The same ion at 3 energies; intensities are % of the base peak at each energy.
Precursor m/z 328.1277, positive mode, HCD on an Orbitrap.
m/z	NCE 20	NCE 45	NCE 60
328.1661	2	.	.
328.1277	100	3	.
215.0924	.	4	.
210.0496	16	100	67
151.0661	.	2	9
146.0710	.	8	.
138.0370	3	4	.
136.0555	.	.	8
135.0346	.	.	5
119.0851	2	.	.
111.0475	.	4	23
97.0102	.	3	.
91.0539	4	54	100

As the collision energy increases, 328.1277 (C18H19FN3S+) gives way to 91.0539 (C7H7+) as the dominant ion.
adduct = [M+H]+
formula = C18H18FN3S
smiles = Cc1nnc(SCCCc2ccccc2)n1-c1ccc(F)cc1
